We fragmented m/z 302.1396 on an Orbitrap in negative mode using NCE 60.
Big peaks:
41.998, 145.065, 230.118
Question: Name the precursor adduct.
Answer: [M-H]-
Question: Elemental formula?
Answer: C17H21NO4
Question: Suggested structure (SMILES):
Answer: O=C(NC1(C(=O)O)CCOCC1)c1ccc(C2CCC2)cc1
